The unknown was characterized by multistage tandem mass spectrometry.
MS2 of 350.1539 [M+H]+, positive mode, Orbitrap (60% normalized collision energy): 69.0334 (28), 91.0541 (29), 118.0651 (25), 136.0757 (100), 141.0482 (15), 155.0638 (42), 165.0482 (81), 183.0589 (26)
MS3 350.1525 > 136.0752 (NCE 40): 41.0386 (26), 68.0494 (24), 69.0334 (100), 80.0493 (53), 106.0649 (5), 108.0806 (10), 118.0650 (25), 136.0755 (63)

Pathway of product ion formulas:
C17H24N3O3S+ -(C9H14N2O2S)-> C8H10NO+
Question: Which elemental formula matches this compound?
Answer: C17H23N3O3S
Question: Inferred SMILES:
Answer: c1(CC(C)C)sc(NC(=O)CCCn2cccc2)nc1C(=O)OC
